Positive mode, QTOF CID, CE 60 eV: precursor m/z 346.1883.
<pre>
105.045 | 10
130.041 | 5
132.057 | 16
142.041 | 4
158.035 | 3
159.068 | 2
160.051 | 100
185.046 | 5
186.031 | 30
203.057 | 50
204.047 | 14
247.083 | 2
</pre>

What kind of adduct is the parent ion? [M+H]+. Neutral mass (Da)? 345.1801. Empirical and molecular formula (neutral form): C17H23N5O3. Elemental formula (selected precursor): C17H24N5O3+. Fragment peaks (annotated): 203.057 C9H7N4O2+; 186.031 C9H4N3O2+; 185.046 C9H5N4O+; 160.051 C8H6N3O+; 142.041 C8H4N3+; 132.057 C7H6N3+; 130.041 C7H4N3+. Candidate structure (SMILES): Cc1cc(C(=O)NCCN2CCCCC2C)nc2nc(O)[nH]c(=O)c12.
